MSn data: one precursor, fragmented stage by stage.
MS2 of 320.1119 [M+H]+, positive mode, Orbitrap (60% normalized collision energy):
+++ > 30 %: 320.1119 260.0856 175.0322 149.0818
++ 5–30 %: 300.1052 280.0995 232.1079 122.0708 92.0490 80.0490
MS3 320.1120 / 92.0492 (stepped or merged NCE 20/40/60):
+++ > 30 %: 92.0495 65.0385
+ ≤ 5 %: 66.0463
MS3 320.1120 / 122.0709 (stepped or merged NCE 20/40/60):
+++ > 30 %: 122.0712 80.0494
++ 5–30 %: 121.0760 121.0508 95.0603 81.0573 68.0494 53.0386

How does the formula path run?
C15H13F3N5+, minus C9H7F3N4 gives C6H6N+
Which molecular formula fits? C15H12F3N5. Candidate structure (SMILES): C1CCc2c1nc1ncnn1c2Nc1cccc(C(F)(F)F)c1.
